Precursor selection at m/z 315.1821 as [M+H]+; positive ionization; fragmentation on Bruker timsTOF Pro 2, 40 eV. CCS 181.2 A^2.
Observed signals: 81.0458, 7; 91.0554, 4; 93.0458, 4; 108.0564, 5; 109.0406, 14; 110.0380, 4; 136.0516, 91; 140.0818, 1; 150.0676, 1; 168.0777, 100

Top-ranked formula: C17H22N4O2. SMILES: COCCn1cc(NC(=O)N2CC(C)C2c2ccccc2)cn1.
